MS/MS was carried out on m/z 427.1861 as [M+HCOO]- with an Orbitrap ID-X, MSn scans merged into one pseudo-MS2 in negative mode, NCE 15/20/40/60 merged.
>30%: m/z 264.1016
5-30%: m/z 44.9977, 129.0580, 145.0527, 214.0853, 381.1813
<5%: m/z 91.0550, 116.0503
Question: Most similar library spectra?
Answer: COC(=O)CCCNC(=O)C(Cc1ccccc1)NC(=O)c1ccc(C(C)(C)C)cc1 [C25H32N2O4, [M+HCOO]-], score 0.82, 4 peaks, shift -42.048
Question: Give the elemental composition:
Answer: C22H26N2O4
Question: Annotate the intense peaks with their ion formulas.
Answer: 381.1813 C22H25N2O4-, 264.1016 C17H14NO2-, 145.0527 C9H7NO-, 129.0580 C9H7N-, 44.9977 CHO2-
Question: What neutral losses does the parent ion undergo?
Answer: CH2O2 (formic acid from the adduct) to 381.1813
Question: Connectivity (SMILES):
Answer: N(C(=O)c1ccc(C)cc1)C(Cc1ccccc1)C(=O)NCCCC(=O)OC
